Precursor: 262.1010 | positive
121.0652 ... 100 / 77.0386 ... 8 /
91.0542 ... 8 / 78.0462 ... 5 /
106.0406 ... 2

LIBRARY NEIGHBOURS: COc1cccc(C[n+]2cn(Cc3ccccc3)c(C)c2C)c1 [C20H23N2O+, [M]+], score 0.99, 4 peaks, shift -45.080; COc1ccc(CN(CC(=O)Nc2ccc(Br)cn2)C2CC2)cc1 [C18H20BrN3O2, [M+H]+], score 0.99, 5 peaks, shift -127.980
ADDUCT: [M+H]+
FORMULA: C13H15N3OS
PRECURSOR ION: C13H16N3OS+
DIAGNOSTIC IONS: 121.0652 = methoxybenzyl; 91.0542 = benzyl/tropylium; 77.0386 = phenyl
SMILES: c1(C2CC2)nnc(SCc2ccc(OC)cc2)[nH]1
INSTRUMENT: Bruker timsTOF Pro 2
COLLISION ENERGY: 40 eV
CCS: 155.2
